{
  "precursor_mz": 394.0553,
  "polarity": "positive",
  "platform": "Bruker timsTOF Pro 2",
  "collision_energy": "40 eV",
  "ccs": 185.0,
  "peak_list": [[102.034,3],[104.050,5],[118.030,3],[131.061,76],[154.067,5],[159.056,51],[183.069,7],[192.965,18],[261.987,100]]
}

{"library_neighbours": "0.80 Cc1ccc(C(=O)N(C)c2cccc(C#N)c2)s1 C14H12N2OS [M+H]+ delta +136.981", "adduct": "[M+H]+", "neutral_mass": "393.0477", "formula": "C20H16BrN3O", "precursor_ion": "C20H17BrN3O+", "fragments": "261.987 C12H9BrNO+, 183.069 C12H9NO+, 159.056 C9H7N2O+, 154.067 C11H8N+, 131.061 C8H7N2+", "smiles": "CN(C(=O)c1ccc(-c2ccccc2Br)n1C)c1cccc(C#N)c1", "name": "5-(2-bromophenyl)-N-(3-cyanophenyl)-N,1-dimethyl-1H-pyrrole-2-carboxamide"}
